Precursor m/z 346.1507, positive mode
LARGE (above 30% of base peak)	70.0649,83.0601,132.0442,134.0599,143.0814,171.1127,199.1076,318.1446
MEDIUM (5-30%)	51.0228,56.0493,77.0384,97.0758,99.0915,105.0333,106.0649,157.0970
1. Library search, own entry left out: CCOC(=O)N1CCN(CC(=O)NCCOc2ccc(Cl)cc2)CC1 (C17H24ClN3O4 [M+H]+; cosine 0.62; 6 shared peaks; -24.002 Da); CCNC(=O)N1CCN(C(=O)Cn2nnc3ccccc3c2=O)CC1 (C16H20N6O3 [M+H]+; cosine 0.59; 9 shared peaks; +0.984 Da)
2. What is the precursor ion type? [M+H]+
3. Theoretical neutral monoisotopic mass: 345.1437
4. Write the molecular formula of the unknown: C16H19N5O4
5. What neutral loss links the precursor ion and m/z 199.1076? C7H5N3O
6. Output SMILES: CCOC(=O)N1CCN(C(=O)Cn2nnc3ccccc3c2=O)CC1
7. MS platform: Orbitrap ID-X, MSn scans merged into one pseudo-MS2
8. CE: merged NCE 15/20/40/60
